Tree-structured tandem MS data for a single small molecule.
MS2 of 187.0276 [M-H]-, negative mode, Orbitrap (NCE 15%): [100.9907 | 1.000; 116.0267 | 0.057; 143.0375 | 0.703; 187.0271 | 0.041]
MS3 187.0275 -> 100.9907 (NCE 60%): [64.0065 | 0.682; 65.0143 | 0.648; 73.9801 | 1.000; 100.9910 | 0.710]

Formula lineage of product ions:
C7H8ClN2O2- -(C4H6O2)-> C3H2ClN2-
FORMULA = C7H9ClN2O2
SMILES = CC(C)n1ncc(Cl)c1C(=O)O
